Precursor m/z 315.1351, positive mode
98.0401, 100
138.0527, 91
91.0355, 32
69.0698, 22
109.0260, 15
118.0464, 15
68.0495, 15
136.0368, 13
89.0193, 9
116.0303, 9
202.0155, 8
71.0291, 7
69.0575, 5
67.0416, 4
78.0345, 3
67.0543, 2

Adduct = [M+H]+
Formula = C12H21F3N2O2S
Fragments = 138.0527 C5H7F3N+, 118.0464 C5H6F2N+, 109.0260 C4H4F3+, 91.0355 C4H5F2+, 69.0698 C5H9+
Diagnostic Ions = 69.0698 = prenyl cation
Smiles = CC(C)=CCN1CC(C(F)(F)F)C(S(=O)(=O)N(C)C)C1
Name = (3S,4S)-N,N-dimethyl-1-(3-methylbut-2-en-1-yl)-4-(trifluoromethyl)pyrrolidine-3-sulfonamide
Instrument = Bruker timsTOF Pro 2
Collision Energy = 60 eV
Ccs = 162.4
